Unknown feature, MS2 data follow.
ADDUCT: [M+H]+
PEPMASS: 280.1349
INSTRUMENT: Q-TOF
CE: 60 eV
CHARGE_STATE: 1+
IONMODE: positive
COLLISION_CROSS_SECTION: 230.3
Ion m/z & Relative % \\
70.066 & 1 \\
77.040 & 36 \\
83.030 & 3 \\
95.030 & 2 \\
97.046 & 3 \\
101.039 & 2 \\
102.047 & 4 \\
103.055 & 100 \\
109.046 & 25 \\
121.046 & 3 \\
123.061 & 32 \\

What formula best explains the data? C15H18FNO3. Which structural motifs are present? carboxylic acid; amide; benzene ring; aryl fluoride. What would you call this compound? 2-[N-cyclopropyl-3-(2-fluorophenyl)butanamido]acetic acid. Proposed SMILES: CC(CC(=O)N(CC(=O)O)C1CC1)c1ccccc1F.
